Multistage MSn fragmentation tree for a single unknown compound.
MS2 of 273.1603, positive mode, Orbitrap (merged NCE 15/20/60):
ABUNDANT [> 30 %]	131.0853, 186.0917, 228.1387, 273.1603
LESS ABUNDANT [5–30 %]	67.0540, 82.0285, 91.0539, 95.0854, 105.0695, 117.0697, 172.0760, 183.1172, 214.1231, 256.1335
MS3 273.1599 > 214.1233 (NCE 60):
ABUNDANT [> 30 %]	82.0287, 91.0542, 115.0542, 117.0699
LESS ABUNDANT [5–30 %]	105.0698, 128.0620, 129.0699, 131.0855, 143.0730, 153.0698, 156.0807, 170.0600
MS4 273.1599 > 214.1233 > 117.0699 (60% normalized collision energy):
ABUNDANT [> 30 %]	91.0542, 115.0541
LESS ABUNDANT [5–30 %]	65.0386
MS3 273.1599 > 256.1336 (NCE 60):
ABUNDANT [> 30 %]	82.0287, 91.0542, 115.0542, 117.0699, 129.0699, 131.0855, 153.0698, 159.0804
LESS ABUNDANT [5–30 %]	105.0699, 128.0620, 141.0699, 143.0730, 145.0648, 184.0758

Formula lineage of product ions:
C16H21N2O2+ -(C2H5NO)-> C14H16NO+ -(C5H7NO)-> C9H9+
C16H21N2O2+ -(H3N)-> C16H18NO2+
1. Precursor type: [M+H-H2O]+
2. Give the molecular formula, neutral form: C16H22N2O3
3. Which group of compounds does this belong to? Lipids and lipid-like molecules > Fatty Acyls > Fatty amides
4. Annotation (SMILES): CC(=CC=CC=CCc1cnco1)C(O)C(C)(C)C(N)=O
5. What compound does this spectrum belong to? Phthoxazolin
6. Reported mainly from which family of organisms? Streptomycetaceae
